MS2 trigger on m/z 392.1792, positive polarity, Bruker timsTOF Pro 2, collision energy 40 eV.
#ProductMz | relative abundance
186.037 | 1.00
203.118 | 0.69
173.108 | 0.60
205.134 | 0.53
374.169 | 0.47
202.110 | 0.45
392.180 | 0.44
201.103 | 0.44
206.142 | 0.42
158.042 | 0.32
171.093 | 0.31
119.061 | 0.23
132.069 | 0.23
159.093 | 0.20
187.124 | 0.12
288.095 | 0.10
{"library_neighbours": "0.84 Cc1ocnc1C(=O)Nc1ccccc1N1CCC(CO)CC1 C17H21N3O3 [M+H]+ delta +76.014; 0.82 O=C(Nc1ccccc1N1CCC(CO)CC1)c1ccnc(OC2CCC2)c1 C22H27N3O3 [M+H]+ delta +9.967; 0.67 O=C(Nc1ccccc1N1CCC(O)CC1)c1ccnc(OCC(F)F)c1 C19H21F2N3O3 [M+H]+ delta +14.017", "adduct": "[M+H]+", "neutral_mass": "391.1707", "candidate_formulas": "C12H30N3O9P (-0.1 ppm), C12H22FN9O5 (-2.2 ppm), C20H23F2N3O3 (+3.0 ppm), C18H25F4N3S (+3.6 ppm), C17H25ClF3N5 (-8.0 ppm); 97 CHNOPSFCl formulas within 10 ppm", "formula": "C20H23F2N3O3", "precursor_ion": "C20H24F2N3O3+", "fragments": "374.169 C20H22F2N3O2+; 206.142 C12H18N2O+; 202.110 C12H14N2O+; 186.037 C8H6F2NO2+; 158.042 C7H6F2NO+", "neutral_losses": "H2O (water) to 374.169", "smiles": "O=C(Nc1ccccc1N1CCC(CO)CC1)c1ccnc(OCC(F)F)c1", "name": "2-(2,2-difluoroethoxy)-N-{2-[4-(hydroxymethyl)piperidin-1-yl]phenyl}pyridine-4-carboxamide"}
